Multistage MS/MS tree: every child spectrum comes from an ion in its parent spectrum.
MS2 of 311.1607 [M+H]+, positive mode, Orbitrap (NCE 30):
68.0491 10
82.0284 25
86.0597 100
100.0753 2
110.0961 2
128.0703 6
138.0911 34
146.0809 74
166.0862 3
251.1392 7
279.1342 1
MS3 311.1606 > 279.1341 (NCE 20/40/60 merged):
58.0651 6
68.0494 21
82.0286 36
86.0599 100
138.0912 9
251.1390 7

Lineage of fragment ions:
C15H23N2O5+ -(CH4O)-> C14H19N2O4+
Formula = C15H22N2O5
Smiles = COC(=O)C1CC(O)CN1C(=O)C(c1cc(C)no1)C(C)C
